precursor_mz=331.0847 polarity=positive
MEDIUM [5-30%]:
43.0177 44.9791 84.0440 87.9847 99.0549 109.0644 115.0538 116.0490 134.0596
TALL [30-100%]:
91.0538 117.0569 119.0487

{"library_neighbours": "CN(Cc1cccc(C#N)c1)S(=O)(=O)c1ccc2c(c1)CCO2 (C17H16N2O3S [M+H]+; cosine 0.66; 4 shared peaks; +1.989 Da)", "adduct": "[M+H]+", "formula": "C15H14N4O3S", "precursor_ion": "C15H15N4O3S+", "smiles": "Cc1cc(NC(=O)CSc2nnc(-c3ccccc3C)o2)no1", "instrument": "Orbitrap ID-X", "collision_energy": "NCE 60%"}
